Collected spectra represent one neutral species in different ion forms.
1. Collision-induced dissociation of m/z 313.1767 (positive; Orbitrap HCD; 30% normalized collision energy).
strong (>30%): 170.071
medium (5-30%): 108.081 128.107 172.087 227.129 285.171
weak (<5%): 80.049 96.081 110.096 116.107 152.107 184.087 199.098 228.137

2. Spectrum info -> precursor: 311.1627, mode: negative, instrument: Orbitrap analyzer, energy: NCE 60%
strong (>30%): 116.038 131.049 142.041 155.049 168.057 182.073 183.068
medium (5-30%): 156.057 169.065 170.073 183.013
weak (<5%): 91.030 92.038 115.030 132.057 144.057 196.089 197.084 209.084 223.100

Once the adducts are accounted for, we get 312.1694 from 313.1767 as [M+H]+; 312.1700 from 311.1627 as [M-H]-.
Formula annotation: C16H20N6O. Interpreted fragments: from the [M+H]+ precursor, 128.107 C7H14NO+; 116.107 C6H14NO+; 108.081 C7H10N+. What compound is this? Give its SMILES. CC1CN(Cc2cn(-c3ccc4nc[nH]c4c3)nn2)CC(C)O1.
